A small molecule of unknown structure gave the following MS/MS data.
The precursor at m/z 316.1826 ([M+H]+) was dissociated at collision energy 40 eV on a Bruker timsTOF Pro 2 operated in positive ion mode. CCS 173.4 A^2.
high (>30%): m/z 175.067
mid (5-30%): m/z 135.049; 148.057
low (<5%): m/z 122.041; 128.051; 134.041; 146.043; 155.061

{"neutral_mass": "315.1747", "fragments": "175.067 C10H8FN2+", "formula": "C18H22FN3O", "groups": "tertiary amine, benzene ring, piperidine, pyrazole, aryl fluoride", "name": "7-{[1-(2-fluorophenyl)-1H-pyrazol-3-yl]methyl}-2-oxa-7-azaspiro[4.5]decane", "smiles": "Fc1ccccc1-n1ccc(CN2CCCC3(CCOC3)C2)n1"}
